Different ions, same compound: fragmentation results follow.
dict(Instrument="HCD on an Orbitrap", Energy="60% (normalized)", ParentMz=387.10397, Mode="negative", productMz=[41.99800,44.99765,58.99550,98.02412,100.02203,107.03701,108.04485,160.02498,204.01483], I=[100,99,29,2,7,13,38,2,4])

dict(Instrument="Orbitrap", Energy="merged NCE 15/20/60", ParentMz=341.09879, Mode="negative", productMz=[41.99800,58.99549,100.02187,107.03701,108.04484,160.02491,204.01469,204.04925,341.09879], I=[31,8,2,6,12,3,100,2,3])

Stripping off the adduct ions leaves 342.1058 from 387.10397 as [M+HCOO]-; 342.1061 from 341.09879 as [M-H]-.
Which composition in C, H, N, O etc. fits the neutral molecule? C15H22N2O3S2. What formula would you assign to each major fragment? from the [M+HCOO]- precursor, 108.04485 C6H6NO-, 107.03701 C6H5NO-, 100.02203 C4H6NS-, 58.99550 C2H3S-, 41.99800 CNO-. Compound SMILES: CCOc1ccccc1NC(=O)NCC1(O)CSCCSC1.
